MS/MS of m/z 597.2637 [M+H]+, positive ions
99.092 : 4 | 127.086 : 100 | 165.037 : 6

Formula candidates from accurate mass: C33H36N6O3S (-0.9 ppm), C23H46ClFN2O10S (+3.1 ppm), C27H46FO9PS (-3.3 ppm), C30H43ClF2N4S2 (-3.6 ppm), C19H35F6N10O3P (+4.8 ppm); 284 CHNOPSFCl formulas within 5 ppm
Composition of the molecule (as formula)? C33H36N6O3S
MS2 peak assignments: 165.037 C9H9OS+, 127.086 C6H11N2O+, 99.092 C5H11N2+
How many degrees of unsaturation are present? 19
Name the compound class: Benzene and substituted derivatives / Anilides
Give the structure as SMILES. Cc1c(NC(=O)c2cc3c(s2)CCCC3)cccc1-c1cn(C)c(=O)c(Nc2ccc(C3C(=O)N(C)CCN3C)cc2)n1
Which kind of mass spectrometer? Orbitrap ID-X
Collision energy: 30% (normalized)
